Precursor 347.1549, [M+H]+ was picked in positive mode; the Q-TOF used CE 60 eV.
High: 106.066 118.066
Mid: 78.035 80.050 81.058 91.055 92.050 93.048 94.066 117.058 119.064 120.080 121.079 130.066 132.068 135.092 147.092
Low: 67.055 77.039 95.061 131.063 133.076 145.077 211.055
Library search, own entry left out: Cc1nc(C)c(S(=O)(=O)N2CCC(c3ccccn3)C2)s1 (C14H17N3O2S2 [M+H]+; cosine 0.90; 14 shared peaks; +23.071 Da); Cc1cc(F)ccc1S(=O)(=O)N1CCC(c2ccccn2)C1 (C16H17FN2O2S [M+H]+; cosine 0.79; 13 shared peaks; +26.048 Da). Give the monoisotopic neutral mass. 346.1463. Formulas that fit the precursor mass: C12H17F3N8O (-0.3 ppm), C9H27ClN8S2 (-3.6 ppm), C17H22N4O2S (+3.7 ppm), C14H26N4O2S2 (-6.1 ppm), C14H28F2O3S2 (+8.2 ppm); 65 CHNOPSFCl formulas within 10 ppm. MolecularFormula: C17H22N4O2S. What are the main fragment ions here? 147.092 C9H11N2+; 120.080 C8H10N+; 118.066 C8H8N+; 117.058 C8H7N+; 106.066 C7H8N+. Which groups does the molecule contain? sulfonamide; pyridine; pyrrolidine; pyrazole. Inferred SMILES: Cn1nc2c(c1S(=O)(=O)N1CCC(c3ccccn3)C1)CCCC2.
